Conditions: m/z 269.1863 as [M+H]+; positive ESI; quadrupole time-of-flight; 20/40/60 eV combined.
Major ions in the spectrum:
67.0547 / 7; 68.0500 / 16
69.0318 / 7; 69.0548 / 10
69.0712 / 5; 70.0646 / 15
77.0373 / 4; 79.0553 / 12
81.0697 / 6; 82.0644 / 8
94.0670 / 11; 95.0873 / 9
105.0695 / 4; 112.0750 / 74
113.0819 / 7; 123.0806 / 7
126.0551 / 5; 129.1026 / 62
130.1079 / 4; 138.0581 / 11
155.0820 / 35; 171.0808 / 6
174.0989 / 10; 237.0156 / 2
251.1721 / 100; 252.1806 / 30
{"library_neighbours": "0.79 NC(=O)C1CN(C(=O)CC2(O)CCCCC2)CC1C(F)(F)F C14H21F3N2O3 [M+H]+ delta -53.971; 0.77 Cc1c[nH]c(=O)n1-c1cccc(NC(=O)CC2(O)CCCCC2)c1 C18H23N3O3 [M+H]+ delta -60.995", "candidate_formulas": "C14H24N2O3 (+1.2 ppm), C9H25ClN6O (+4.4 ppm), C7H21FN8O2 (+7.0 ppm); 10 CHNOPSFCl formulas within 10 ppm", "formula": "C14H24N2O3", "rdbe": "4", "smiles": "NC(=O)CC1CCN(C(=O)CC2(O)CCCCC2)C1"}
